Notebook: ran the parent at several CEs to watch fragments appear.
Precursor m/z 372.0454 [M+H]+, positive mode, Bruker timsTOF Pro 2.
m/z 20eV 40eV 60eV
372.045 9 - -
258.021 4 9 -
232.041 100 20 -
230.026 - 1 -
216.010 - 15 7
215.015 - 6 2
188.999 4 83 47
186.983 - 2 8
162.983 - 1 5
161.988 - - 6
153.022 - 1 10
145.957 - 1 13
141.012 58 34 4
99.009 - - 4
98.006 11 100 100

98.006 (C4H4NS+) becomes the base peak at high energy, while 232.041 (C9H12Cl2N3+) holds that role at low energy.
FORMULA	C14H15Cl2N5OS
NAME	4-(3,5-dichloropyridin-2-yl)-N-[(1,3-thiazol-2-yl)methyl]piperazine-1-carboxamide
SMILES	O=C(NCc1nccs1)N1CCN(c2ncc(Cl)cc2Cl)CC1
